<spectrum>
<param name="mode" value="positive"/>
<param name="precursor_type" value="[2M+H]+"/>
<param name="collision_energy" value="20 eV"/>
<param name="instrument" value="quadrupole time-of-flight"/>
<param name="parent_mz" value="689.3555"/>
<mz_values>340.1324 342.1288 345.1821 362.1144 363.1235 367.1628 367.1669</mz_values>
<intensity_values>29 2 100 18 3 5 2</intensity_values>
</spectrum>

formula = C19H24N2O4
fragments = 345.1821 C19H25N2O4+
